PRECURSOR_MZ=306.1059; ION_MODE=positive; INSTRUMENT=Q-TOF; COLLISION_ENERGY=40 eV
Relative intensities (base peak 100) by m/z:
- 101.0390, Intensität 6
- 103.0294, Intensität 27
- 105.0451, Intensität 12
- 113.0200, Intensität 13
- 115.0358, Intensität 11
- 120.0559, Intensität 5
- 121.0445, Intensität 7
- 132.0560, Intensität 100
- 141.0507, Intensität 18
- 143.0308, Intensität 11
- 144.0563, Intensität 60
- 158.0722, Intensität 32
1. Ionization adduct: [M+H]+
2. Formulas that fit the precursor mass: C17H17ClFNO (+1.2 ppm), C15H13F2N3O2 (+3.4 ppm), C11H20N3O3PS (+7.6 ppm), C14H15N3O5 (-8.3 ppm); 44 CHNOPSFCl formulas within 10 ppm
3. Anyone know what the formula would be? C15H13F2N3O2
4. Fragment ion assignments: 143.0308 C7H5F2O+; 141.0507 C8H7F2+; 132.0560 C7H6N3+; 121.0445 C8H6F+; 115.0358 C6H5F2+; 113.0200 C6H3F2+; 105.0451 C6H5N2+; 103.0294 C6H3N2+
5. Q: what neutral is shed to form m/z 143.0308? C8H9N3O
6. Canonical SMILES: N#Cc1ccc(NCC(O)COc2ccc(F)c(F)c2)nc1
